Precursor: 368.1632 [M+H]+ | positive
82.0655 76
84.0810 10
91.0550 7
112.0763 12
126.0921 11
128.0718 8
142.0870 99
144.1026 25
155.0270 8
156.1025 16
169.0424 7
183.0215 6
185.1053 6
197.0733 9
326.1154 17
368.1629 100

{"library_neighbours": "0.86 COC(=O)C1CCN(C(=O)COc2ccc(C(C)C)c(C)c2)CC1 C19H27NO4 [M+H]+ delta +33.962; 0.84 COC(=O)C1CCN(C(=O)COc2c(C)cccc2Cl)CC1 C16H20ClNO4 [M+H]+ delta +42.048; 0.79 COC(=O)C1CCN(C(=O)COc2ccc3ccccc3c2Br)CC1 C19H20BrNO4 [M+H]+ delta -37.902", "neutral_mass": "367.1550", "formula": "C19H26ClNO4", "fragments": "326.1154 C16H21ClNO4+, 156.1025 C8H14NO2+, 144.1026 C7H14NO2+, 142.0870 C7H12NO2+, 126.0921 C7H12NO+, 112.0763 C6H10NO+, 84.0810 C5H10N+, 82.0655 C5H8N+", "smiles": "COC(=O)C1CCN(C(=O)COc2cc(C(C)C)c(Cl)cc2C)CC1", "instrument": "Bruker timsTOF Pro 2", "collision_energy": "stepped 20/40/60 eV", "ccs": "195.2"}
